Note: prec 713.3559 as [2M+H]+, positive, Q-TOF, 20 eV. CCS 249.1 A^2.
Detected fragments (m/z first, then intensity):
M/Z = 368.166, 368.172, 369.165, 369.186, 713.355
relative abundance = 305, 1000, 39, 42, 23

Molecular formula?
C18H21FN6O
